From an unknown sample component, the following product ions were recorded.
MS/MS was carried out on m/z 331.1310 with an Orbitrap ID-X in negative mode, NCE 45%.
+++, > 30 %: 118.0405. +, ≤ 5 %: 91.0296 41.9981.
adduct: [M-H]-
fragments: 118.0405 C6H4N3-
formula: C18H16N6O
rdbe: 14
groups: amide, benzene ring, pyridine, pyrazole
smiles: Cc1cc(C)n(-c2ccc(NC(=O)c3[nH]nc4ncccc34)cc2)n1
